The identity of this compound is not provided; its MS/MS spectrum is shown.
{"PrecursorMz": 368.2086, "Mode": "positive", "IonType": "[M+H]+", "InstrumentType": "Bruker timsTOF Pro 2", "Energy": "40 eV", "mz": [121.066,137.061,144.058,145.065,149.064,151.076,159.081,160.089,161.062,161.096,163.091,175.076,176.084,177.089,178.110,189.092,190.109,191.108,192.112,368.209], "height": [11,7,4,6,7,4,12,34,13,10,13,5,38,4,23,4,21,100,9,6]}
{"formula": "C20H25N5O2", "groups": "methoxy, benzene ring, pyrimidine", "smiles": "CCCc1cc(N2CC(Cc3cc(OC)cc(OC)c3)C2)n2ncnc2n1"}
